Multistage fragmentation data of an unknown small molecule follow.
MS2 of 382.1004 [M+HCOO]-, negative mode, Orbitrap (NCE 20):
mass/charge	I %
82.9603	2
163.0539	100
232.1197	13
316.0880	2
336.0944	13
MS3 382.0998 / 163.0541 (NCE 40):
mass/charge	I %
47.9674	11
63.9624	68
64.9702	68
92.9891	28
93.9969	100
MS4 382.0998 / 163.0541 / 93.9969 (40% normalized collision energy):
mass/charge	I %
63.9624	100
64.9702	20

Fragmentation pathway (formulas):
C12H18F2N5O5S-, minus C7H7F2N3O3 gives C5H11N2O2S-, minus C4H7N gives CH4NO2S-
1. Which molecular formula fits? C11H17F2N5O3S
2. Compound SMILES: c1(C(F)F)c(NC(=O)N2CCC(S(=O)(=O)NC)C2)cnn1C
